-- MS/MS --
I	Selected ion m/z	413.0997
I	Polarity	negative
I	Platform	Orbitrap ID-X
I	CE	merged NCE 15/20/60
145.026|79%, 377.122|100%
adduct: [M+Cl]-
formula: C18H17F3N4O2
smiles: N(C(=O)c1ccc(C(F)(F)F)cc1)c1ccc(N2CCN(CC)C2=O)nc1
